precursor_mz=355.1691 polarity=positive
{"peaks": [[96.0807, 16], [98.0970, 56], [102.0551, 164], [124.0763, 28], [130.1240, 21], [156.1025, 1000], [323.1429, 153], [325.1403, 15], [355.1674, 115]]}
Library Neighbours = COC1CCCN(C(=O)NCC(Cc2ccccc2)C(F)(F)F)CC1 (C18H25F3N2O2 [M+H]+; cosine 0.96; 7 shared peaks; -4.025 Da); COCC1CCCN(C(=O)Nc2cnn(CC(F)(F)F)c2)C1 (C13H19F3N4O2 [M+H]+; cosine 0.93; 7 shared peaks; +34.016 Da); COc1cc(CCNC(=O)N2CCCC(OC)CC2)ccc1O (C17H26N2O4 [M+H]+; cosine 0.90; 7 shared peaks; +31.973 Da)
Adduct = [M+H]+
Formula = C17H26N2O4S
Fragments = 323.1429 C16H23N2O3S+, 156.1025 C8H14NO2+, 98.0970 C6H12N+
Smiles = CCS(=O)(=O)c1ccc(CNC(=O)N2CCCC(OC)CC2)cc1
Instrument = Bruker timsTOF Pro 2
Collision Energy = 20 eV
Ccs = 180.2
